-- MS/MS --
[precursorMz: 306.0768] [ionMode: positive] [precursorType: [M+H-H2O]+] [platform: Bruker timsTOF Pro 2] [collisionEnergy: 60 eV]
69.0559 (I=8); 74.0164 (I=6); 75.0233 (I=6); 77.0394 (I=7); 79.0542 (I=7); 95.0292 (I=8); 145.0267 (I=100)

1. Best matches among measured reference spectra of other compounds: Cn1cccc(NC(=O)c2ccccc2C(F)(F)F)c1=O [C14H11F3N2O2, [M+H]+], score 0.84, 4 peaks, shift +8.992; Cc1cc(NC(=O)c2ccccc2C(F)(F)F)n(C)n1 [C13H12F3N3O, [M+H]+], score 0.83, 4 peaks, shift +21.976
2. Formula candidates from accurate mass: C11H18F5NS2 (0.0 ppm), C13H16F3NO3S (-0.7 ppm), C8H17ClF3N5OS (+2.0 ppm), C11H11ClFN9 (-2.8 ppm), C10H20ClF2NO4S (+9.7 ppm); 69 CHNOPSFCl formulas within 10 ppm
3. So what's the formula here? C13H16F3NO3S
4. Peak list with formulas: 145.0267 C7H4F3+, 79.0542 C6H7+, 75.0233 C6H3+, 69.0559 C4H7N+
5. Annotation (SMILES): O=S(=O)(NCCC1CCCO1)c1ccc(C(F)(F)F)cc1
